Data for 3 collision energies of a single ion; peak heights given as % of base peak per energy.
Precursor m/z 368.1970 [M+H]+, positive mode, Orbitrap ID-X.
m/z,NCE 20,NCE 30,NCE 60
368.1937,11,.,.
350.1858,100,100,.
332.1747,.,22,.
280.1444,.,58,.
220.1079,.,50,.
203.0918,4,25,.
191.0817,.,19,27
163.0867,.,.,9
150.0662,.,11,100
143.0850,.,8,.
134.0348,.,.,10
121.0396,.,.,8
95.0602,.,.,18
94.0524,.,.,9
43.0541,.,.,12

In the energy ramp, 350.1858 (C21H24N3O2+) starts as the base peak and 150.0662 (C7H8N3O+) ends as it.
Assigned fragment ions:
350.1858 C21H24N3O2+, 332.1747 C21H22N3O+, 280.1444 C17H18N3O+, 220.1079 C11H14N3O2+, 191.0817 C10H11N2O2+, 150.0662 C7H8N3O+, 95.0602 C5H7N2+, 43.0541 C3H7+
Based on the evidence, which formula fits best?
C21H25N3O3
2D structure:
CC(C)C(=O)Nc1cc(C(=O)N2CCC(O)(c3ccccc3)CC2)ccn1
